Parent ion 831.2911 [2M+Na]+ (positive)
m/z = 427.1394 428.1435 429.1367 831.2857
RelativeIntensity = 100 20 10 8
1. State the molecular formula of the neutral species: C21H25ClN2O4
2. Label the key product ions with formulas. 427.1394 C21H25ClN2NaO4+
3. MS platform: Bruker timsTOF Pro 2
4. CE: 20 eV
5. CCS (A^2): 279.9
